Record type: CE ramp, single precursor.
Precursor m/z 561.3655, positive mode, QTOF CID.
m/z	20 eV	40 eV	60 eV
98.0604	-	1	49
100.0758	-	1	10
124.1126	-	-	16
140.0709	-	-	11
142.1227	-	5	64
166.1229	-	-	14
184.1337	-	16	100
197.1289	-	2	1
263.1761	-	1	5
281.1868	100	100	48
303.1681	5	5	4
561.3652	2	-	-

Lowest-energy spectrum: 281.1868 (C15H25N2O3+) on top. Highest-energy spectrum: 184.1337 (C10H18NO2+) on top.
- Ionized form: [2M+H]+
- Annotate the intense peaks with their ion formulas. 281.1868 C15H25N2O3+; 184.1337 C10H18NO2+; 166.1229 C10H16NO+; 142.1227 C8H16NO+; 140.0709 C7H10NO2+; 124.1126 C8H14N+; 100.0758 C5H10NO+; 98.0604 C5H8NO+
- Identify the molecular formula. C15H24N2O3
- Predicted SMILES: CC1CN(C(=O)CC2CCCC(=O)N2)CC2(CCC2)O1
